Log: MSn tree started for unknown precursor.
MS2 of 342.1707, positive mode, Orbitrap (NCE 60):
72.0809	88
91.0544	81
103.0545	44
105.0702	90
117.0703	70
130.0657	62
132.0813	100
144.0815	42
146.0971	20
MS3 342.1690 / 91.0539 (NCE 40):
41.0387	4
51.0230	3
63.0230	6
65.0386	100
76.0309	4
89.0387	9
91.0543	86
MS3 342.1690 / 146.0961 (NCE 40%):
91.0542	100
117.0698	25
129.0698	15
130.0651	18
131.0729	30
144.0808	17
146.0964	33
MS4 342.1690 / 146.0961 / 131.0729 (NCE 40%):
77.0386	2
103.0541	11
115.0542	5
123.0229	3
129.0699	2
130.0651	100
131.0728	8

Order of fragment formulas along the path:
C20H24NO4+, minus C13H17NO4 gives C7H7+
C20H24NO4+, minus C10H12O4 gives C10H12N+, minus CH3 gives C9H9N+
Adduct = [M+H]+
Formula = C20H23NO4
Smiles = CC1CN(CCOc2cccc(C(=O)O)c2)CC(c2ccccc2)O1
